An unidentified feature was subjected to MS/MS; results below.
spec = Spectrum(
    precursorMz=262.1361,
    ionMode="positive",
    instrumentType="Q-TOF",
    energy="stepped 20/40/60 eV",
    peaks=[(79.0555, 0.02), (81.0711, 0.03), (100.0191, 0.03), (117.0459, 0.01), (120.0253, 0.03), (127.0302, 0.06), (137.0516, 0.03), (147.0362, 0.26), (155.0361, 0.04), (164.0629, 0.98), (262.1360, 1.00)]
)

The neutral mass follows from [M+H]+ as 262.1361 - 1.0073 = 261.1288 Da.
Of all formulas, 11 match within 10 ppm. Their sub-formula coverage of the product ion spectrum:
C12H21FNO2P -2.2 ppm, 5%
C14H16FN3O +4.1 ppm, 97%
C14H19N3S -4.4 ppm, 9%
C17H15N3 +8.5 ppm, 75%
Anyone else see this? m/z 147.0362 fits C8H4FN2+ from C14H16FN3O but nothing from C17H15N3.
C14H16FN3O explains the most fragment signal, so it is taken as the formula (+4.1 ppm, 8 rings plus double bonds).
Identify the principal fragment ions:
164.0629 C8H7FN3+, loss of C6H10O
147.0362 C8H4FN2+, loss of C6H13NO
Best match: 4-[(5-fluoroquinazolin-4-yl)amino]cyclohexan-1-ol (C14H16FN3O), SMILES N(c1ncnc2cccc(F)c12)C1CCC(O)CC1
Similar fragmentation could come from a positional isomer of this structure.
